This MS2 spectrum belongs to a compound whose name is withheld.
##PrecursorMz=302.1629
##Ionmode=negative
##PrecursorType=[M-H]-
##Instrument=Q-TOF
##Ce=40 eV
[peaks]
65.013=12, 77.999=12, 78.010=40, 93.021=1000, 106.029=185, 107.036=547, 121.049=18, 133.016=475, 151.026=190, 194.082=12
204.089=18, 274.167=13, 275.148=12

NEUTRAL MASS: 303.1695
PRECURSOR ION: C15H20N5O2-
FRAGMENTS: 133.016 C5HN4O-; 107.036 C4H3N4-; 93.021 C3HN4-; 78.010 C3N3-
FORMULA: C15H21N5O2
RDBE: 8
GROUPS: amide; nitrile; morpholine
SMILES: CC1(C)CN(C(=O)Cn2cnc(C#N)n2)CC2(CCCC2)O1
